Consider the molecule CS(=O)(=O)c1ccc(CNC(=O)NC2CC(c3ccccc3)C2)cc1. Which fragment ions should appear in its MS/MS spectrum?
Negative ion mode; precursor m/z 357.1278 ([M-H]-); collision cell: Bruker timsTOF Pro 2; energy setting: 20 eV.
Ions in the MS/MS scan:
{"ions": {"210.0226": 999, "357.1283": 652, "184.0401": 116, "184.0441": 98, "155.0151": 78}}
